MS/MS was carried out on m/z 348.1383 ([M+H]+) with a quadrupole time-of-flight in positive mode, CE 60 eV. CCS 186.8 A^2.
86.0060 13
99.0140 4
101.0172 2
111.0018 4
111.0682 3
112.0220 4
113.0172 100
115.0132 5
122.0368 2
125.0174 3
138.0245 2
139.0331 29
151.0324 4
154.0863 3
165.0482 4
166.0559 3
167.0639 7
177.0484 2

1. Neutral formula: C17H21N3O3S
2. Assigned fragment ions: 139.0331 C6H7N2S+; 113.0172 C4H5N2S+; 86.0060 C3H4NS+
3. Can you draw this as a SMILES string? COc1cc(NC(=O)C2CCN(c3nccs3)CC2)cc(OC)c1
